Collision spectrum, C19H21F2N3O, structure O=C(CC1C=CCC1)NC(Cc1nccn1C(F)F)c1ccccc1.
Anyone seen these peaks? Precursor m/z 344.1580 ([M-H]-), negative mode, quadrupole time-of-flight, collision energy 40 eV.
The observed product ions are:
high (30-100%): m/z 81.047; 186.104 [C11H12N3-]
mid (5-30%): m/z 91.030 [C5H3N2-]; 91.033; 124.077 [C7H10NO-]; 169.076 [C11H9N2-]; 294.162 [C18H20N3O-]
low (0-5%): m/z 169.079
Ion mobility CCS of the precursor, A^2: 182.2
